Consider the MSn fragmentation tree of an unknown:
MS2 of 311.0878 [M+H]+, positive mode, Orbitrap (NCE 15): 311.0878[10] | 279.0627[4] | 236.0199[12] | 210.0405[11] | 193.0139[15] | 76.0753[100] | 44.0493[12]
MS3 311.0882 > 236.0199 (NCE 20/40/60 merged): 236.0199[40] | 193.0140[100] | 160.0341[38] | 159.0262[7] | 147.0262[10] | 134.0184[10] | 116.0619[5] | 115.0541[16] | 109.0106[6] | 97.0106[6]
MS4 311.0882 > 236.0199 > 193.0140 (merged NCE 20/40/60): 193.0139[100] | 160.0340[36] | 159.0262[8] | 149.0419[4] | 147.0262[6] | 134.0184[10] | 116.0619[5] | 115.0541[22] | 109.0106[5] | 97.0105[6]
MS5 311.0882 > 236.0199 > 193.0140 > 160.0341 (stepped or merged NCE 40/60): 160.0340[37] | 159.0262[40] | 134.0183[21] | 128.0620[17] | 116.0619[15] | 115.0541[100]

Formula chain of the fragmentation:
C14H19N2O2S2+ -(C3H9NO)-> C11H10NOS2+ -(CHNO)-> C10H9S2+ -(HS)-> C10H8S+
{"formula": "C14H18N2O2S2", "smiles": "COCCNC(=O)NCCc1ccc(-c2cccs2)s1"}
